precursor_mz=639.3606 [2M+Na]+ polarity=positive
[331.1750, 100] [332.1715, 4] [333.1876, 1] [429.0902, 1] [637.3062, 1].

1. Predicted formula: C15H24N4O3
2. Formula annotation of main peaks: 331.1750 C15H24N4NaO3+
3. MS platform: Bruker timsTOF Pro 2
4. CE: 20 eV
5. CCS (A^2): 237.7
